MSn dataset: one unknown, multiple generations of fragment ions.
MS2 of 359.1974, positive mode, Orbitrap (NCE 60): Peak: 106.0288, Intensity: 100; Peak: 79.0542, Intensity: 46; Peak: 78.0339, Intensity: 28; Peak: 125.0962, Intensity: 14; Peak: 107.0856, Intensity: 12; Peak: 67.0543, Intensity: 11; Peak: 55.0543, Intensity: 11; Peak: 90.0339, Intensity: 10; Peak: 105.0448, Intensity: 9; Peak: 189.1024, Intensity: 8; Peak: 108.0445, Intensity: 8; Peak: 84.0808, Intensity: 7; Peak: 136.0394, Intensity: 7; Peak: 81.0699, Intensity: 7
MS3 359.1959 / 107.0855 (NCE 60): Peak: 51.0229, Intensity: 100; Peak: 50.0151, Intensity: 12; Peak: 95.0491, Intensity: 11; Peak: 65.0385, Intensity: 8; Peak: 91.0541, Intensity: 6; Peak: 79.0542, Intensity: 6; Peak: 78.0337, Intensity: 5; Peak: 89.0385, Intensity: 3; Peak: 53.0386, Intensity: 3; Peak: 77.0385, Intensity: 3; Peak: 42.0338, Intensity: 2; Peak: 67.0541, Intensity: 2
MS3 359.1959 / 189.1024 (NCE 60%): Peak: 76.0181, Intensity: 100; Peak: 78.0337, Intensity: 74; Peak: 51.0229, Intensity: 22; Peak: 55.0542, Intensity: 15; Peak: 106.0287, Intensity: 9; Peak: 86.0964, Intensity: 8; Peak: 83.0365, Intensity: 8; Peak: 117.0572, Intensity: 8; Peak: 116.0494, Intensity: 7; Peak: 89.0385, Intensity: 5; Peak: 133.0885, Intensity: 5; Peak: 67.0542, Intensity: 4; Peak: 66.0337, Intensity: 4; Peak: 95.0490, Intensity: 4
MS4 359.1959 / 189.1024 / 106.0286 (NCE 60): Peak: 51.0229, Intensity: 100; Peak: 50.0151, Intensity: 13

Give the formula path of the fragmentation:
C20H27N2O4+, minus C12H16N2O4 gives C8H11+
C20H27N2O4+, minus C9H14O3 gives C11H13N2O+, minus C5H9N gives C6H4NO+
adduct	[M+H]+
formula	C20H26N2O4
smiles	N1(C(=O)c2cc(C(=O)OC)ccn2)CC(C)(C)OC2(CC3CCC2C3)C1
